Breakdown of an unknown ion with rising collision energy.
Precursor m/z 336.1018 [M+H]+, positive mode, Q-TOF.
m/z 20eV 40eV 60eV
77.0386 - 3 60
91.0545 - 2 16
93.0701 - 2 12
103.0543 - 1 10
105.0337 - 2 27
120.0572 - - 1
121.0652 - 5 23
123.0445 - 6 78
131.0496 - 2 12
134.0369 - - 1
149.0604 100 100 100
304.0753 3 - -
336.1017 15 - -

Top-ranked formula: C15H17N3O4S
Top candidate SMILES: COC(=O)CCc1nnc(NCc2ccc3c(c2)OCCO3)s1
